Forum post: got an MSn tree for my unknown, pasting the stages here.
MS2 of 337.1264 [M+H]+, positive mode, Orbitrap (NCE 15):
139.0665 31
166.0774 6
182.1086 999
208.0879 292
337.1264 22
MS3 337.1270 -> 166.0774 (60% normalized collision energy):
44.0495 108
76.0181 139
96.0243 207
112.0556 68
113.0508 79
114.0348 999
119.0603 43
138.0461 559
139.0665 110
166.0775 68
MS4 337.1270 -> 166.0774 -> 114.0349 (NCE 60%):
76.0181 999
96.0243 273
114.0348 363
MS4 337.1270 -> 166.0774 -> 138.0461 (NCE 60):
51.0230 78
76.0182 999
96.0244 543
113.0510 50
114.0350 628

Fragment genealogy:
C16H16F3N4O+ -(C8H7F2NO)-> C8H9FN3+ -(C2H4)-> C6H5FN3+
{"formula": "C16H15F3N4O", "smiles": "O=C(Nc1cc(F)cc(F)c1)N1CCN(c2ncccc2F)CC1"}
